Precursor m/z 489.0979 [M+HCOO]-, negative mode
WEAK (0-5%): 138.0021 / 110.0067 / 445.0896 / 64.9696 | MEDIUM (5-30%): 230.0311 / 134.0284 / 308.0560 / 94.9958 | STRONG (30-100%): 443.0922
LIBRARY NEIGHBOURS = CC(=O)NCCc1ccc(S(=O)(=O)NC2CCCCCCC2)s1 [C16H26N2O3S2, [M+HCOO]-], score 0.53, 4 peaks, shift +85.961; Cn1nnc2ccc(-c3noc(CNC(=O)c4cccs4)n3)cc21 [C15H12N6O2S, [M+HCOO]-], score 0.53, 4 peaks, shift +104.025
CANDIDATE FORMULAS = C19H22F2N2O4S2 (+1.8 ppm), C13H16F4N6O7 (-4.4 ppm), C21H23F3O3S2 (-9.8 ppm); 336 CHNOPSFCl formulas within 10 ppm
FORMULA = C19H22F2N2O4S2
FRAGMENTS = 443.0922 C19H21F2N2O4S2-, 308.0560 C15H12F2NO2S-, 230.0311 C9H12NO2S2-, 138.0021 C6H4NOS-, 134.0284 C4H8NO2S-, 110.0067 C5H4NS-, 94.9958 C5H3S-
SMILES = O=C(Cc1ccc(S(=O)(=O)N2CCCC2)s1)NCCc1ccc(OC(F)F)cc1
INSTRUMENT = Bruker timsTOF Pro 2
COLLISION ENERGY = stepped 20/40/60 eV
CCS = 200.9
